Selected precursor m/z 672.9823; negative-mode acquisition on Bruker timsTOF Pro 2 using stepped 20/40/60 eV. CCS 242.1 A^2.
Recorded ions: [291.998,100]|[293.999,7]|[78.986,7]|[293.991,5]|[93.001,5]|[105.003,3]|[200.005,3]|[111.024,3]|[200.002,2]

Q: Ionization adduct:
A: [2M-H]-
Q: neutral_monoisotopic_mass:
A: 336.9942
Q: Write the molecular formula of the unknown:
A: C12H13Cl2NO4S
Q: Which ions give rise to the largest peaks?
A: 291.998 C11H12Cl2NO2S-; 200.005 C9H8Cl2N-; 105.003 C3H5O2S-; 93.001 C2H5O2S-; 78.986 CH3O2S-
Q: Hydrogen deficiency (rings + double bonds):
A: 6
Q: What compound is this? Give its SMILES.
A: C1CS(=O)(=O)CCN1C(C(=O)O)c1cccc(Cl)c1Cl
Q: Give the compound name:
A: 2-(2,3-dichlorophenyl)-2-(1,1-dioxo-1lambda6-thiomorpholin-4-yl)acetic acid
